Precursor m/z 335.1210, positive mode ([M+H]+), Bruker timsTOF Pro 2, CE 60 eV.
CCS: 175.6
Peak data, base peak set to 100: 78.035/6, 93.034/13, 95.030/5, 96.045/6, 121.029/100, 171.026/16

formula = C17H16F2N2O3
smiles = O=C(c1ccc(OC(F)F)cc1)N1CCC(Oc2ccccn2)C1
